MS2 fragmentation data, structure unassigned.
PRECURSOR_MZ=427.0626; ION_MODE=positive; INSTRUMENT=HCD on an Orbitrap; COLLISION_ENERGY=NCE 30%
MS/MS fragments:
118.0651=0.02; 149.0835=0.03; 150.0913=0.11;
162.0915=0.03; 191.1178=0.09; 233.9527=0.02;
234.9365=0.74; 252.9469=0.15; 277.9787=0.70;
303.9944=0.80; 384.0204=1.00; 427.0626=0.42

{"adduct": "[M+H]+", "formula": "C16H19IN4O2", "rdbe": "9", "smiles": "N1(c2ccccc2OC)CCN(C(=O)c2c(I)cnn2C)CC1"}
